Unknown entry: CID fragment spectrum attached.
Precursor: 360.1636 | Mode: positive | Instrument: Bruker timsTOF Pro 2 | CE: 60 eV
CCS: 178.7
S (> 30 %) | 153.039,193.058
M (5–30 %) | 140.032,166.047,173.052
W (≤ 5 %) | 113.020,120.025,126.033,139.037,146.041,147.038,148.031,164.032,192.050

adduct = [M+H]+
formula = C18H19F2N5O
smiles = C1C(OC)CN(Cc2ccn(-c3c(F)cccc3F)n2)C1c1ncc[nH]1
name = 1-(2,6-difluorophenyl)-3-{[(4R)-2-(1H-imidazol-2-yl)-4-methoxypyrrolidin-1-yl]methyl}-1H-pyrazole
